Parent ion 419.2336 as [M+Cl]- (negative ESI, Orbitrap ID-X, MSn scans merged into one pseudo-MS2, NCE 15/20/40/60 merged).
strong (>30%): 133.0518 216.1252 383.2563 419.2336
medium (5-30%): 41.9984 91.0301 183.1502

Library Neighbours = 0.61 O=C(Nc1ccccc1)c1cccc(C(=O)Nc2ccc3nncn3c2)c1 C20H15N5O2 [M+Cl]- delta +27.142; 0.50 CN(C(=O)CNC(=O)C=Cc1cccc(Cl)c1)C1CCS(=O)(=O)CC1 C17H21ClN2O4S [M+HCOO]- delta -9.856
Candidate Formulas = C13H34ClFN10 (+0.4 ppm), C21H32N6O (+1.1 ppm), C20H36N2O5 (+4.6 ppm); 14 CHNOPSFCl formulas within 5 ppm
Formula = C21H32N6O
Groups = amide, tertiary amine, piperidine
Smiles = C1CCC(C(=O)NCC(Nc2ncnn3cccc23)C2CC2)CN1CC(C)C
